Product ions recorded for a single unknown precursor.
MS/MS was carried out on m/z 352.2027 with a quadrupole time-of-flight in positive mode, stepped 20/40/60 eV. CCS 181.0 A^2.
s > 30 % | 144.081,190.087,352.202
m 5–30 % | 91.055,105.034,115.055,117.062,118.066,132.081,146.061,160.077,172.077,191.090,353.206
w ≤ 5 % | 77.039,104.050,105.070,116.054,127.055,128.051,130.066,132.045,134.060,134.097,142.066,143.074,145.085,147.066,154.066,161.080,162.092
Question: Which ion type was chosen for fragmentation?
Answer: [M+H]+
Question: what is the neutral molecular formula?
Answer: C21H25N3O2
Question: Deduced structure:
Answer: O=C(c1ccccc1N1CCOCC1)N1CCN(c2ccccc2)CC1
